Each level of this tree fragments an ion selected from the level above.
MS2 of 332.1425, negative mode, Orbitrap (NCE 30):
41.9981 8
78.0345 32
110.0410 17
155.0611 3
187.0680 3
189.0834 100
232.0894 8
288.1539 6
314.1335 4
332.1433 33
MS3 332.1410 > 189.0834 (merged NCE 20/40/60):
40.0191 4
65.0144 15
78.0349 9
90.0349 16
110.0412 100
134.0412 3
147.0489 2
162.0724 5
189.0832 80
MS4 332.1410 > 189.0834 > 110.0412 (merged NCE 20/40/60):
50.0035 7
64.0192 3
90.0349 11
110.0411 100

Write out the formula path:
C17H19FN3O3- -(C6H9NO3)-> C11H10FN2-
- State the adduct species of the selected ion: [M-H]-
- Provide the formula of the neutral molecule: C17H20FN3O3
- SMILES: CCc1c(C(=O)NCC(C)CC(=O)O)cnn1-c1ccc(F)cc1
